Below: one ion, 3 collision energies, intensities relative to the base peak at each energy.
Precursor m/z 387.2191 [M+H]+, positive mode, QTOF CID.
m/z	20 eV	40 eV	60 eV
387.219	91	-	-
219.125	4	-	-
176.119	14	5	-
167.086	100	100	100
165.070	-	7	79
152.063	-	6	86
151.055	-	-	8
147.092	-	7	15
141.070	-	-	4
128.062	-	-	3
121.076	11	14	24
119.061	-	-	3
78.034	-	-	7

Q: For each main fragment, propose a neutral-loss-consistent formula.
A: 176.119 C10H14N3+; 167.086 C13H11+; 165.070 C13H9+; 147.092 C9H11N2+; 121.076 C7H9N2+
Q: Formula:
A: C24H26N4O
Q: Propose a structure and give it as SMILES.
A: O=C(CN1CCN(c2ccccn2)CC1)NC(c1ccccc1)c1ccccc1
